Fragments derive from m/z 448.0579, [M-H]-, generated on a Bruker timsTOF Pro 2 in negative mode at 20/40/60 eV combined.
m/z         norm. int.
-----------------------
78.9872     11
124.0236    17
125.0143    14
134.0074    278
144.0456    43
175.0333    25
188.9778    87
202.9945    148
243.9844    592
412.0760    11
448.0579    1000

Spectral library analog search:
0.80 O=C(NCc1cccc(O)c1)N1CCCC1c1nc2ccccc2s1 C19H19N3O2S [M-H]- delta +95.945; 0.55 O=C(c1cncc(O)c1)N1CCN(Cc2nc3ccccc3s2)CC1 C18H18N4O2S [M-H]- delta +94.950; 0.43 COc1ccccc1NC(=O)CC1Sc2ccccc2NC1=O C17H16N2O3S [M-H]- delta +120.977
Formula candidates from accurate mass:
C20H20ClN3O3S2 (+3.8 ppm), C13H21ClFN3O9S (-4.3 ppm), C14H19N5O8S2 (-5.2 ppm), C21H12F5N3OS (+6.8 ppm), C23H14Cl2FN5 (+9.2 ppm); 342 CHNOPSFCl formulas within 10 ppm
Which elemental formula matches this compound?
C20H20ClN3O3S2
Identify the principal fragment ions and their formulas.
243.9844 C9H7ClNO3S-; 202.9945 C8H8ClO2S-; 188.9778 C7H6ClO2S-; 134.0074 C7H4NS-
Notes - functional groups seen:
sulfone, urea, benzene ring, pyrrolidine, thiazole, aryl chloride
Elucidated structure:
CS(=O)(=O)c1ccc(CNC(=O)N2CCCC2c2nc3ccccc3s2)cc1Cl
